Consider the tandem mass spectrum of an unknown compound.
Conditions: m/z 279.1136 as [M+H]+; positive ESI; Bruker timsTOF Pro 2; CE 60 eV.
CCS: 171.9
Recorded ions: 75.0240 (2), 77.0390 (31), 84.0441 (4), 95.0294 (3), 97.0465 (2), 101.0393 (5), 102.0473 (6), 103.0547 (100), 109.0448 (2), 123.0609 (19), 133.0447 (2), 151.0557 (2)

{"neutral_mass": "278.1067", "formula": "C14H15FN2O3", "smiles": "C1CC(=O)NC1C(=O)NC1CCOc2c(F)cccc21"}
